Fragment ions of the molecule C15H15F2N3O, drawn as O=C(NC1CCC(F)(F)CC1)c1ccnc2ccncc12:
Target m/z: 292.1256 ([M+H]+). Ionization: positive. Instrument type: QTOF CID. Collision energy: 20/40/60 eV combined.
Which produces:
(292.127 100)|(174.067 34)|(272.120 30)|(131.061 11)|(129.046 11)
(159.056 6)|(157.042 5)|(200.083 4)|(156.057 4)|(102.034 3)
(104.050 2)
Ion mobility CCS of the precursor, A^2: 171.4
